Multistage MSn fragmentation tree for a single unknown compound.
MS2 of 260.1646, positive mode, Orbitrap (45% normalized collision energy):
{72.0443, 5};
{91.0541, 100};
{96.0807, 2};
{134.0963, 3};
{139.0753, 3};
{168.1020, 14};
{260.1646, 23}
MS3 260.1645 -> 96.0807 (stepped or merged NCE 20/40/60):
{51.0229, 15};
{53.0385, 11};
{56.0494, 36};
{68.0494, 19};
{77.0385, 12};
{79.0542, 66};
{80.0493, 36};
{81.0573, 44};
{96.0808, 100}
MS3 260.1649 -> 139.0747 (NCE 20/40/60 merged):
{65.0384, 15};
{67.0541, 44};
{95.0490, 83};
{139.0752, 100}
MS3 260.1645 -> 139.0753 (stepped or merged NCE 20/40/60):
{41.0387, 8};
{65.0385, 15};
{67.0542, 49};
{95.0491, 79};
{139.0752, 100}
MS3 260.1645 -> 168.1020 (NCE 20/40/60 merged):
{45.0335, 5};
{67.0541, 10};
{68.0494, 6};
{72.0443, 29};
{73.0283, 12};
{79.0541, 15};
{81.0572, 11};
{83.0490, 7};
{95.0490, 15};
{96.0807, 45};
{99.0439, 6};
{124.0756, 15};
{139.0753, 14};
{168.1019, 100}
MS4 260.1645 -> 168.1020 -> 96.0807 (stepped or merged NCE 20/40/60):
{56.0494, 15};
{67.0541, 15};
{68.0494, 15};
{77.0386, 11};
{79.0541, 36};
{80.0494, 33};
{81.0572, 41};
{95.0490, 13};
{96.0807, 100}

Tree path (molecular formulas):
C16H22NO2+ -(C10H12O2)-> C6H10N+
C16H22NO2+ -(C8H11N)-> C8H11O2+
C16H22NO2+ -(C8H11N)-> C8H11O2+
C16H22NO2+ -(C7H8)-> C9H14NO2+ -(C3H4O2)-> C6H10N+
Which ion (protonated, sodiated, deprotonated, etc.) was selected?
[M+H]+
Formula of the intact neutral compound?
C16H21NO2
Q: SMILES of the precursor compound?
c1ccc(CN2CC3CCC(C2)C32OCCO2)cc1
